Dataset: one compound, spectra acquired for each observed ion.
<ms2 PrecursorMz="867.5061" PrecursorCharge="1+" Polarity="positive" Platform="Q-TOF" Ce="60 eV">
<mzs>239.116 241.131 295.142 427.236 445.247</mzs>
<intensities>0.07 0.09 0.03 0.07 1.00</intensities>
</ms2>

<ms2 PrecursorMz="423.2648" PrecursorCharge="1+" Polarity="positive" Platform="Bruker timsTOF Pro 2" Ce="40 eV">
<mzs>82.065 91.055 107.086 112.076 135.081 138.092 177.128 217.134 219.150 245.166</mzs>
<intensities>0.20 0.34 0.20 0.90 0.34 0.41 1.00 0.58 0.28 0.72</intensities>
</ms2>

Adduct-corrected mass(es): 422.2584 from 867.5061 as [2M+Na]+, 422.2575 from 423.2648 as [M+H]+.
FORMULA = C26H34N2O3
FRAGMENTS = from the [2M+Na]+ precursor, 445.247 C26H34N2NaO3+; 427.236 C26H32N2NaO2+; 295.142 C16H20N2NaO2+; 241.131 C13H18N2NaO+; 239.116 C13H16N2NaO+
SMILES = c1ccccc1CNC(=O)C1CCN(C(=O)C(C)Oc2ccc(C(C)C)c(C)c2)CC1
